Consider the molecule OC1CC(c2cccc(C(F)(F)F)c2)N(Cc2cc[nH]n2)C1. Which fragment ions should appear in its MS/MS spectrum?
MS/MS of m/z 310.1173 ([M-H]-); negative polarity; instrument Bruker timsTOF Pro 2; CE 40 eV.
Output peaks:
81.0465 100
92.0256 9 C4H2N3-
93.0478 5
108.0574 12
210.0528 20 C11H7F3N-
211.0609 6 C11H8F3N-
228.0629 15
